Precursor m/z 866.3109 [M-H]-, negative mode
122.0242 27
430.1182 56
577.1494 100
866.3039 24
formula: C45H50ClN7O7S
rdbe: 24
class: Piperazines
smiles: CC1(C)CCC(CN2CCN(c3ccc(C(=O)NS(=O)(=O)c4ccc(NCC5CCOCC5)c([N+](=O)[O-])c4)c(Oc4cnc5[nH]ccc5c4)c3)CC2)=C(c2ccc(Cl)cc2)C1
name: Venetoclax
instrument: Orbitrap ID-X
collision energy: NCE 45
